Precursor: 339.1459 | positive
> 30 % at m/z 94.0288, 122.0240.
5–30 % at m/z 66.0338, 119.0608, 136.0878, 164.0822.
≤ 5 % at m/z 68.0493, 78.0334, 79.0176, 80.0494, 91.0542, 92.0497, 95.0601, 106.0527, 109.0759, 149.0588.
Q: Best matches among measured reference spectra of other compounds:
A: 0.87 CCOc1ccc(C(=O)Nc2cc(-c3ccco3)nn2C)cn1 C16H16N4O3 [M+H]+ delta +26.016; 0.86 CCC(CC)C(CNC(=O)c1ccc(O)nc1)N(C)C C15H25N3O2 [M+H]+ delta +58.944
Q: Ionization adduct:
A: [M+H]+
Q: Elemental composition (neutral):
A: C18H18N4O3
Q: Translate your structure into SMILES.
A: Cn1nc(-c2ccco2)cc1NC(=O)c1ccc(OCC2CC2)nc1
Q: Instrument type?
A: Bruker timsTOF Pro 2
Q: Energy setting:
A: 60 eV
Q: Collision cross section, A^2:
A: 191.4
